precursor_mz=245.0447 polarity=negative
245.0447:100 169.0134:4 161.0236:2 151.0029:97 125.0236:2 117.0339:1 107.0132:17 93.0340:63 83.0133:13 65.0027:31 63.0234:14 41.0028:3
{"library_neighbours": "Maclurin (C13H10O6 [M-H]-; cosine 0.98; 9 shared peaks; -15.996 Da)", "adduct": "[M-H]-", "formula": "C13H10O5", "precursor_ion": "C13H9O5-", "class": "Benzenoids > Benzene and substituted derivatives", "groups": "ketone; phenol; benzene ring", "name": "iriflophenone", "smiles": "O=C(c1ccc(O)cc1)c1c(O)cc(O)cc1O", "reported_from": "Iris potaninii, Iris domestica", "instrument": "Orbitrap ID-X", "collision_energy": "stepped or merged NCE 20/30/60"}
